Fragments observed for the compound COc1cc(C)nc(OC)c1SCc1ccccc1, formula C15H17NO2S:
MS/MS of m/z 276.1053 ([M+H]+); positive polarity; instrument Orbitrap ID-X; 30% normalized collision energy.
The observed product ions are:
strong (>30%): 91.0539 139.0448 185.0503 276.1053
medium (5-30%): 152.0703 170.0267 184.0425 228.1018
weak (<5%): 140.0705 166.0320 167.0398 230.0038
